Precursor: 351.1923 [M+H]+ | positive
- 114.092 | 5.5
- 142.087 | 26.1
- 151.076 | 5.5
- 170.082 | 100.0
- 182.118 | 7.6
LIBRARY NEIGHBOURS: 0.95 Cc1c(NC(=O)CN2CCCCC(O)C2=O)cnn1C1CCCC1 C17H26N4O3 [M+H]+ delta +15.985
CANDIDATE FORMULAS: C11H26N8O3S (+0.5 ppm), C18H26N2O5 (+2.4 ppm), C18H27ClN4O (-6.6 ppm); 42 CHNOPSFCl formulas within 10 ppm
FORMULA: C18H26N2O5
FRAGMENTS: 182.118 C10H16NO2+, 170.082 C8H12NO3+, 142.087 C7H12NO2+
GROUPS: amide; lactam; alcohol; methoxy; benzene ring
SMILES: COc1cc(CN(C)C(=O)CN2CCCCC(O)C2=O)cc(OC)c1
INSTRUMENT: Bruker timsTOF Pro 2
COLLISION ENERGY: 20 eV
CCS: 181.3
